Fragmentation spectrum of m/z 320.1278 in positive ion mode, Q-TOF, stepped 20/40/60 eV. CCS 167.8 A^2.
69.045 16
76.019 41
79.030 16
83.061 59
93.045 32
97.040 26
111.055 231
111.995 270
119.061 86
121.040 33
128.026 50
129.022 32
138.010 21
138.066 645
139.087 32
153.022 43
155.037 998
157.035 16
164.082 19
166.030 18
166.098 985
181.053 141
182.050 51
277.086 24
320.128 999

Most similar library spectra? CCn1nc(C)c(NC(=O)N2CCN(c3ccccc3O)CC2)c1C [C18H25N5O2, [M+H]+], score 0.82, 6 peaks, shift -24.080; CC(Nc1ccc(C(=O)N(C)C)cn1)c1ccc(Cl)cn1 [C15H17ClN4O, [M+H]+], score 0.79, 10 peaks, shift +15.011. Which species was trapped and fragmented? [M+H]+. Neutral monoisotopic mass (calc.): 319.1200. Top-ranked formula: C15H18ClN5O. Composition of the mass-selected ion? C15H19ClN5O+. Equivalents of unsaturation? 9. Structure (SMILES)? C1CN(c2ccc(Cl)cn2)CCN1c1nccn(CC)c1=O.
